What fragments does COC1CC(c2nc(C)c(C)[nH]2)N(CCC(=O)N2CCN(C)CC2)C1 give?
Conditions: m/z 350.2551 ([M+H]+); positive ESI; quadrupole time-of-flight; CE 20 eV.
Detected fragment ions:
Abundant [30-100%]: m/z 350.2557 [C18H32N5O2+], 222.1609 [C12H20N3O+]
Less abundant [5-30%]: m/z 196.1453 [C10H18N3O+], 97.0766 [C5H9N2+]
Low abundance [0-5%]: m/z 254.1869 [C13H24N3O2+], 208.1450 [C11H18N3O+], 147.0924 [C9H11N2+]
